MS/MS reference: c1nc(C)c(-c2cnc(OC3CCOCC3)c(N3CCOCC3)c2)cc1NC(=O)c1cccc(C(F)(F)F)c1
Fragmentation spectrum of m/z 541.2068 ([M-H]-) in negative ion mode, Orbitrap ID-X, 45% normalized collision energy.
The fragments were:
- LOW (0-5%): 267.0876 / 281.1032 [C15H13N4O2-] / 384.0949 / 385.0931 / 409.1261 / 411.1058
- MID (5-30%): 145.0267 [C7H4F3-] / 293.1032 [C16H13N4O2-] / 311.1136 / 397.0902 / 398.1107 [C24H14F2N3O-] / 399.1178 / 425.1214
- HIGH (30-100%): 426.1293 / 457.1474 [C26H19F2N4O2-] / 541.2046 [C28H28F3N4O4-]
